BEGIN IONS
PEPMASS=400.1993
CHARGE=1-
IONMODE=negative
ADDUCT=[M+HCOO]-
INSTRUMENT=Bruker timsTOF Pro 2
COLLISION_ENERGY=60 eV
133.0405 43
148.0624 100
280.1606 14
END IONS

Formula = C19H25N5O2
Fragments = 148.0624 C6H6N5-
Smiles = Cc1ccc(CC(C)N(C)c2ncnc3c2ncn3C(CO)CO)cc1
